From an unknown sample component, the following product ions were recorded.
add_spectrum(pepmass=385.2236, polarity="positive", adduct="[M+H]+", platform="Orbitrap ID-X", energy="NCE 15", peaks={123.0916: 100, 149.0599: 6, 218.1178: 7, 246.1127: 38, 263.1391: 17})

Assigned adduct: [M+H]+. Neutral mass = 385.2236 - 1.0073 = 384.2163 Da.
My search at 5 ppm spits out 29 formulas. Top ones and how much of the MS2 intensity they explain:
C21H28N4O3 +0.5 ppm, 100%
C14H28N10OS -1.3 ppm, 100%
C11H26F2N10O3 +1.5 ppm, 97%
C16H29ClN8O +2.7 ppm, 100%
C15H29N8O2P +3.2 ppm, 100%
Equal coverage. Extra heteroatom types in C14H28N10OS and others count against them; C21H28N4O3 stands (+0.5 ppm, RDBE 10).
Assign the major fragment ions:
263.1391 C14H19N2O3+, loss of C7H10N2
246.1127 C14H16NO3+, loss of C7H13N3
218.1178 C13H16NO2+, loss of C8H13N3O
149.0599 C9H9O2+, loss of C12H20N4O
123.0916 C7H11N2+, loss of C14H18N2O3
These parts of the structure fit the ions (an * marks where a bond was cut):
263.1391 *NC(=O)C1CCCN1C(=O)c1ccccc1OCC
246.1127 *C(=O)C1CCCN1C(=O)c1ccccc1OCC
218.1178 *C1CCCN1C(=O)c1ccccc1OCC
149.0599 *C(=O)c1ccccc1OCC
Pretty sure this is CCOc1ccccc1C(=O)N1CCCC1C(=O)NC(C)c1cn(C)nc1C - formula checks out as C21H28N4O3.
